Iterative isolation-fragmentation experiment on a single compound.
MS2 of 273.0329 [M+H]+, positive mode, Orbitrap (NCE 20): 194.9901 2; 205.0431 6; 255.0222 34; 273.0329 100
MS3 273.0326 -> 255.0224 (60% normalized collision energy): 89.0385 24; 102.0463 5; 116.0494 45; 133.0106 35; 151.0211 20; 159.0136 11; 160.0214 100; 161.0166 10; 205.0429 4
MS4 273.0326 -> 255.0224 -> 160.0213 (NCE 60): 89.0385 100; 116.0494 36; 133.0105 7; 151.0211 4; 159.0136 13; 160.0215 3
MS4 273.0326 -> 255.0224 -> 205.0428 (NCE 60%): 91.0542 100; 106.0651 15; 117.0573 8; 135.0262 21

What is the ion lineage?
C13H9N2O3S+ -(H2O)-> C13H7N2O2S+
{"formula": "C13H8N2O3S", "smiles": "O=C(O)c1cnc2scc(-c3ccccc3)n2c1=O"}
